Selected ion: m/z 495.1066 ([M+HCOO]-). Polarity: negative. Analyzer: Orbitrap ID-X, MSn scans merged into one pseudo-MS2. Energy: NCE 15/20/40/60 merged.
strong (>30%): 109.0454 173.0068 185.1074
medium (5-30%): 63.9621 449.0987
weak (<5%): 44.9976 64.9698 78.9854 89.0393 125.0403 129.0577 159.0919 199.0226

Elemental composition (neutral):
C21H23FN2O4S2
Structure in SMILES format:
Cc1cc(S(=O)(=O)C2CS(=O)(=O)CC2NCCc2c[nH]c3ccccc23)ccc1F
